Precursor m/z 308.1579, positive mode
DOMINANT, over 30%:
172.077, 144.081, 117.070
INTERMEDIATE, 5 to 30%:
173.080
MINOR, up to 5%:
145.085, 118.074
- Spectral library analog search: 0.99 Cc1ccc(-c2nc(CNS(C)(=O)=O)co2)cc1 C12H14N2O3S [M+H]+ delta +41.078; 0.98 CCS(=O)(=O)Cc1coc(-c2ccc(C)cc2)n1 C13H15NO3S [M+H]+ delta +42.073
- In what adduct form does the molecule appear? [M+H]+
- Elemental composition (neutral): C16H19F2N3O
- Fragment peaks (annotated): 172.077 C11H10NO+, 144.081 C10H10N+
- SMILES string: Cc1cc(C)c2cc(C(=O)N3CCNCC3C(F)F)[nH]c2c1
- Compound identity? 2-[2-(difluoromethyl)piperazine-1-carbonyl]-4,6-dimethyl-1H-indole
- MS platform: Bruker timsTOF Pro 2
- CE: 40 eV
- CCS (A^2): 179.6
